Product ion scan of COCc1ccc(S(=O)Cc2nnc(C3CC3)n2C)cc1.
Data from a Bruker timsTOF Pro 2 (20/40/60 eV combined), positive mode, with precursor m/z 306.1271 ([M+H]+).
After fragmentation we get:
mz,intensity
81.045,16
95.061,3
96.066,9
97.064,3
110.072,3
122.072,40
136.087,31
137.095,100
Ion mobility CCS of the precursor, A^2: 166.1
